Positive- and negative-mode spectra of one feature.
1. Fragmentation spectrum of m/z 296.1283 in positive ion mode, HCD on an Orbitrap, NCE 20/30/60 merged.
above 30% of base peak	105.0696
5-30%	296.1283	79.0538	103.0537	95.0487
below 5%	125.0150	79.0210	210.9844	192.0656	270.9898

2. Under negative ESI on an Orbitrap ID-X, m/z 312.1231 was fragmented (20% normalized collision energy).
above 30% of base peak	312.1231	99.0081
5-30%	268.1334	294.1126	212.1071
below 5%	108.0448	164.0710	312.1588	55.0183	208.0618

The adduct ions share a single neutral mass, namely 313.1316 from 296.1283 as [M+H-H2O]+, 313.1304 from 312.1231 as [M-H]-.
Top-ranked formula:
C18H19NO4
What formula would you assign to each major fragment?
from the [M-H]- precursor, 294.1126 C18H16NO3-; 268.1334 C17H18NO2-; 212.1071 C14H14NO-; 99.0081 C4H3O3-
Compound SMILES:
O=C(O)CCC(=O)Nc1cccc(OCCc2ccccc2)c1
